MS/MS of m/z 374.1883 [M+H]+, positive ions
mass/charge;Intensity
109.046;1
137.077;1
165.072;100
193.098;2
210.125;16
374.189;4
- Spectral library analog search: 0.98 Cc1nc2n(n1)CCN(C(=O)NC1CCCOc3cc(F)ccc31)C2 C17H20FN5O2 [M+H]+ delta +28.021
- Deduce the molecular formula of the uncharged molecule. C20H24FN3O3
- Interpreted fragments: 165.072 C10H10FO+
- Compound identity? 3-(3-cyclopentyl-1,2,4-oxadiazol-5-yl)-N-(8-fluoro-2,3,4,5-tetrahydro-1-benzoxepin-5-yl)propanamide
- Structural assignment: O=C(CCc1nc(C2CCCC2)no1)NC1CCCOc2cc(F)ccc21
- Instrument: Bruker timsTOF Pro 2
- Which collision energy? 20 eV
- CCS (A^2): 196.2
